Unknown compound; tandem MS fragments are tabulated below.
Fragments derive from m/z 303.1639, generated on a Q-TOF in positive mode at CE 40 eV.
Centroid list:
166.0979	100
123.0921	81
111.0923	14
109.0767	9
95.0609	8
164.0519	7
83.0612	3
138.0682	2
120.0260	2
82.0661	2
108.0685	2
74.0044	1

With [M+H]+ as the ion type, we get M = 303.1639 - 1.0073 = 302.1566.
21 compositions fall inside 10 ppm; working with C13H20F2N4O2 (+3.9 ppm; RDBE 5).
The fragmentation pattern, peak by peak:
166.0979 C8H12N3O+, loss of C5H9F2NO
164.0519 C6H8F2NO2+, loss of C7H13N3
123.0921 C7H11N2+, loss of C6H10F2N2O2
111.0923 C6H11N2+, loss of C7H10F2N2O2
95.0609 C5H7N2+, loss of C8H14F2N2O2
Putative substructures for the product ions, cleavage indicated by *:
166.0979 *C(=O)NCc1cn(C)nc1CC
164.0519 *C(=O)N1CCOC(C(F)F)C1
123.0921 *Cc1cn(C)nc1CC
111.0923 *c1cn(C)nc1CC
The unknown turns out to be 2-(difluoromethyl)-N-[(3-ethyl-1-methyl-1H-pyrazol-4-yl)methyl]morpholine-4-carboxamide; its formula is C13H20F2N4O2 and its SMILES is CCc1nn(C)cc1CNC(=O)N1CCOC(C(F)F)C1.
